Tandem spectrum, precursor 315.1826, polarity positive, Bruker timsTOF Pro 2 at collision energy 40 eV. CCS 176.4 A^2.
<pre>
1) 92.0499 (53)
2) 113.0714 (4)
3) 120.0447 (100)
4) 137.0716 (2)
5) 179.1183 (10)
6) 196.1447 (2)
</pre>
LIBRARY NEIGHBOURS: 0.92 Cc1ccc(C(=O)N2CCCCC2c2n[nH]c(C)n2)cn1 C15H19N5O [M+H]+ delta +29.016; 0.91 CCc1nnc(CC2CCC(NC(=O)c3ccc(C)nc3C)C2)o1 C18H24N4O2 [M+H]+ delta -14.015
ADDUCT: [M+H]+
CANDIDATE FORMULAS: C11H28Cl2N6 (+0.2 ppm), C17H22N4O2 (+3.3 ppm), C17H30OS2 (+4.8 ppm), C22H22N2 (-9.5 ppm); 27 CHNOPSFCl formulas within 10 ppm
FORMULA: C17H22N4O2
FRAGMENTS: 179.1183 C10H15N2O+, 120.0447 C7H6NO+, 113.0714 C5H9N2O+, 92.0499 C6H6N+
SMILES: CCc1nnc(CC2CCC(NC(=O)c3cnccc3C)C2)o1
NAME: N-[(1S,3R)-3-[(5-ethyl-1,3,4-oxadiazol-2-yl)methyl]cyclopentyl]-4-methylpyridine-3-carboxamide
